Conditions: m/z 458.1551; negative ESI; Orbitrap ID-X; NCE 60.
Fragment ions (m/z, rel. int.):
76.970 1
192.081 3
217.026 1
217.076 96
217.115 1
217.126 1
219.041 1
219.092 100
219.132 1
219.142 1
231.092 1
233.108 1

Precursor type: [M-H]-. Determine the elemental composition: C26H25N3O3S. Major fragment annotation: 219.092 C15H11N2-; 217.076 C15H9N2-. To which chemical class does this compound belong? Phenylquinolines. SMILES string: CCC(NC(=O)c1c(NS(C)(=O)=O)c(-c2ccccc2)nc2ccccc12)c1ccccc1. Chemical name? Pavinetant.
